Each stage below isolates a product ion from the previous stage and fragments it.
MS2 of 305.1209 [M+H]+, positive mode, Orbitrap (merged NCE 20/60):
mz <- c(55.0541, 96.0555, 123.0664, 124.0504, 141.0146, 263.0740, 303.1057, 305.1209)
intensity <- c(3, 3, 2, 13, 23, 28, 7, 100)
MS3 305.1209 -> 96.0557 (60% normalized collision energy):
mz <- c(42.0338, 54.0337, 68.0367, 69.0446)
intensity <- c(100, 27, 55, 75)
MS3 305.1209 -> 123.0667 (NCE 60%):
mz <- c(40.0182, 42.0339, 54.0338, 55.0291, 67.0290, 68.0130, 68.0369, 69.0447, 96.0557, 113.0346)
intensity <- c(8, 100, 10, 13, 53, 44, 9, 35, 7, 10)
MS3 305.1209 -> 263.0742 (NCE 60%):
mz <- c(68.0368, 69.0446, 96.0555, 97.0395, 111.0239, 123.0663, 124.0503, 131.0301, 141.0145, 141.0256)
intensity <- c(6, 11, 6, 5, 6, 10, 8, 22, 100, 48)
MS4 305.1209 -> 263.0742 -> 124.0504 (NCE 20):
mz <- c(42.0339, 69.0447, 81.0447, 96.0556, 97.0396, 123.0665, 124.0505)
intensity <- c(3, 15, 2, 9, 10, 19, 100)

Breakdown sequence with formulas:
C15H15F2N4O+ -(C11H9F2NO)-> C4H6N3+
C15H15F2N4O+ -(C10H8F2O)-> C5H7N4+
C15H15F2N4O+ -(C3H6)-> C12H9F2N4O+ -(C7H3F2N)-> C5H6N3O+
- Based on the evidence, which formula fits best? C15H14F2N4O
- SMILES: C(=O)(Nc1cnc(N2CCCC2)nc1)c1cc(F)cc(F)c1
- Which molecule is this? 3,5-DIFLUORO-N-[2-(PYRROLIDIN-1-YL)PYRIMIDIN-5-YL]BENZAMIDE
